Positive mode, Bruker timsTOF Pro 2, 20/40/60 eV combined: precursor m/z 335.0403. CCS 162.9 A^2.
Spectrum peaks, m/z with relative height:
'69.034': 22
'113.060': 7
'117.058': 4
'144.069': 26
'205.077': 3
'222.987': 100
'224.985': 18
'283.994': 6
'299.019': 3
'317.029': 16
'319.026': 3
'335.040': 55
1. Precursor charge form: [M+H]+
2. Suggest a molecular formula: C15H15BrN2O2
3. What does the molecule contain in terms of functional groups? amide; benzene ring; pyridine; aryl bromide
4. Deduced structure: O=C(CC1CCOC1)Nc1ccc(Br)c2cccnc12
